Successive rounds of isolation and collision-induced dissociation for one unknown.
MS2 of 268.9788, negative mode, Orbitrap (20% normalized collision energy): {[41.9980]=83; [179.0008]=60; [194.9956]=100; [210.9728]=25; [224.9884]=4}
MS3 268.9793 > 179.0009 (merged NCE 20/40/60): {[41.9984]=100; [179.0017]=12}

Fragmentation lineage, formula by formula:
C10H6ClN2O3S- -(C2H2O2S)-> C8H4ClN2O-
adduct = [M-H]-
formula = C10H7ClN2O3S
smiles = O=C(O)CSc1nnc(-c2ccc(Cl)cc2)o1
